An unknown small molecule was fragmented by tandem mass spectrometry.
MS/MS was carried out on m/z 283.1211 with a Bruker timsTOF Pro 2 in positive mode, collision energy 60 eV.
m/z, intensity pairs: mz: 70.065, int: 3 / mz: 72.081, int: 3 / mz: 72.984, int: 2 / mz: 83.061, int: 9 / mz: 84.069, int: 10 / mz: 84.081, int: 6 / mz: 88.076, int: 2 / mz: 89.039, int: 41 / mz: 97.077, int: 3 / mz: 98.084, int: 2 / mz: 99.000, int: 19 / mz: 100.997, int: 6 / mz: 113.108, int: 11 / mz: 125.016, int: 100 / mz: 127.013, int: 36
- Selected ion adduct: [M+H]+
- Anyone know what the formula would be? C14H19ClN2O2
- Any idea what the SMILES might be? CC(C(=O)O)N1CCN(Cc2cccc(Cl)c2)CC1
